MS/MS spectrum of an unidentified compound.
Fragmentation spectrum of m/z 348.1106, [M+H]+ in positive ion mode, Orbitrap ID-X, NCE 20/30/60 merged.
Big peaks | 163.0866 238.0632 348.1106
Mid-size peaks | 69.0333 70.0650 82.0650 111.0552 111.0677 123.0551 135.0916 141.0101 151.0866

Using [M+H]+, the arithmetic 348.1106 - 1.0073 gives 347.1033 Da for M.
With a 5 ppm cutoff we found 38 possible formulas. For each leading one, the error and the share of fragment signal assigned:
C17H18ClN3O3 -1.0 ppm, 100%
C12H19Cl2N7O +1.5 ppm, 100%
C13H16F3N5OS +1.6 ppm, 100%
The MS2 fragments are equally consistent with C17H18ClN3O3 and with C12H19Cl2N7O; C17H18ClN3O3 is the formula (-1.0 ppm, RDBE 10).
The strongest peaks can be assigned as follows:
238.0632 C12H13ClNO2+, loss of C5H6N2O
163.0866 C9H11N2O+, loss of C8H8ClNO2
141.0101 C7H6ClO+, loss of C10H13N3O2
135.0916 C8H11N2+, loss of C9H8ClNO3
111.0677 C6H9NO+, loss of C11H10ClN2O2
111.0552 C5H7N2O+, loss of C12H12ClNO2
82.0650 C5H8N+, loss of C12H11ClN2O3
Proposed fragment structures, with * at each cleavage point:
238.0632 *CC1CN(C(=O)COc2cccc(Cl)c2)C1
163.0866 *CC(C*)Cn1nc(C)ccc1=O
141.0101 *COc1cccc(Cl)c1
111.0677 *CC(=O)N1CC(C*)C1
Output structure Cc1ccc(=O)n(CC2CN(C(=O)COc3cccc(Cl)c3)C2)n1, formula C17H18ClN3O3.
